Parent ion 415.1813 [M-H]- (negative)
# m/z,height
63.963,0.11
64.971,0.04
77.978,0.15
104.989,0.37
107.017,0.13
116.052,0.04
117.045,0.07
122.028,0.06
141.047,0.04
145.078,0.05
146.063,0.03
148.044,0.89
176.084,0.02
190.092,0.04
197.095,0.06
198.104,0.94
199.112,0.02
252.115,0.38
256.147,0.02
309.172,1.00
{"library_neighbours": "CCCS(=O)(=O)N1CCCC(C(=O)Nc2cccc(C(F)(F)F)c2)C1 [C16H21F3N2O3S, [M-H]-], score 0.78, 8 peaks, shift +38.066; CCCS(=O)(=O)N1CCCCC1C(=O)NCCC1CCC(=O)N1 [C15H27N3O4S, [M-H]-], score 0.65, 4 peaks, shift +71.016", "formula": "C21H28N4O3S", "smiles": "CCCS(=O)(=O)N1CCCC(C(=O)Nc2c3c(nn2-c2ccccc2)CCC3)C1", "instrument": "Bruker timsTOF Pro 2", "collision_energy": "60 eV", "ccs": "195.3"}
